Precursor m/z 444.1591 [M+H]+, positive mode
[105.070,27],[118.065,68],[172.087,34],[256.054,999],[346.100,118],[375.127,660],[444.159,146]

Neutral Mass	443.1528
Candidate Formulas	C15H28ClF5N3O2P (-2.2 ppm), C23H21N7OS (-2.3 ppm), C19H23F6NO4 (-2.9 ppm), C16H28Cl2FN5O4 (+3.6 ppm); 108 CHNOPSFCl formulas within 5 ppm
Formula	C23H21N7OS
Smiles	Cc1nn(C)c2nc(-c3cccs3)cc(C(=O)NCc3ccccc3Cn3cncn3)c12
Instrument	Orbitrap ID-X
Collision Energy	20% (normalized)
